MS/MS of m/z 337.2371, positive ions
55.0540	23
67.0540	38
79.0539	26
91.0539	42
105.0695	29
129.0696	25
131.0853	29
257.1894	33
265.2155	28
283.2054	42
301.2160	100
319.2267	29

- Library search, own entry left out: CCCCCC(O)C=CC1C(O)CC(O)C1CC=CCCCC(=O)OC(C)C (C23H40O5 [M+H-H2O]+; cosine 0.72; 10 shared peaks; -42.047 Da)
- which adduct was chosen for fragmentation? [M+H-H2O]+
- Composition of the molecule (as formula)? C20H34O5
- Formula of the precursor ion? C20H33O4+
- Fragment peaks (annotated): 301.2160 C20H29O2+, 283.2054 C20H27O+, 91.0539 C7H7+
- So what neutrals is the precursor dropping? H4O2 (two waters) to 301.2160
- Key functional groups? carboxylic acid; alcohol
- Assigned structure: CCCCCC(O)C=CC1C(O)CC(O)C1CC=CCCCC(=O)O
- Name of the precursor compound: (Z)-7-[(1R,3R,5S)-3,5-dihydroxy-2-[(E,3S)-3-hydroxyoct-1-enyl]cyclopentyl]hept-5-enoic acid
- Which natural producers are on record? Larix sibirica, Homo sapiens, Allium sativum, Allium cepa, among others
- Instrument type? Orbitrap ID-X, MSn scans merged into one pseudo-MS2
- CE: merged NCE 15/20/40/60
